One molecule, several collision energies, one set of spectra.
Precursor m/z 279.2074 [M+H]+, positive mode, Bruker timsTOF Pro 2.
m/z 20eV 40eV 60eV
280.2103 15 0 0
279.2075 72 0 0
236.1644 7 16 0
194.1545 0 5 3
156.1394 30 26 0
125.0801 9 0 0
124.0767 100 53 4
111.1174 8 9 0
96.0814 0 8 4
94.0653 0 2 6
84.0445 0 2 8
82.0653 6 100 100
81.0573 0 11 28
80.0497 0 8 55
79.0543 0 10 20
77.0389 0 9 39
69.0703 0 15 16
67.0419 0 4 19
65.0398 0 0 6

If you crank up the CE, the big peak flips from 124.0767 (C7H10NO+) to 82.0653 (C5H8N+).
fragments	236.1644 C14H22NO2+, 156.1394 C9H18NO+, 124.0767 C7H10NO+, 82.0653 C5H8N+, 81.0573 C5H7N+, 80.0497 C5H6N+, 79.0543 C6H7+, 77.0389 C6H5+
formula	C16H26N2O2
smiles	CCC1CCC(C(=O)NC(C)c2c(C)noc2C)CC1
